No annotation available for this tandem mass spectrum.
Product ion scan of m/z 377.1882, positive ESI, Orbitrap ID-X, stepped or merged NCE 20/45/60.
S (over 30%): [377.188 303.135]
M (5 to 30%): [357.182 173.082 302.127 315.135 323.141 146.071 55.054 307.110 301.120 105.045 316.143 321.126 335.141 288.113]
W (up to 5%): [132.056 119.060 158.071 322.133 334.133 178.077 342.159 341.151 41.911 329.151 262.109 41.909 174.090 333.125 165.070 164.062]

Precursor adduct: [M+H]+
The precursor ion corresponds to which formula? C21H22FN6+
Which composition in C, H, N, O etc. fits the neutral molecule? C21H21FN6
Contained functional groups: aniline nitrogen, benzene ring, pyridine, imidazole, aryl fluoride
Can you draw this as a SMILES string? Cc1c(F)c(Nc2ccc(-c3cn(C)cn3)cn2)cc2c1ncn2CC1CC1
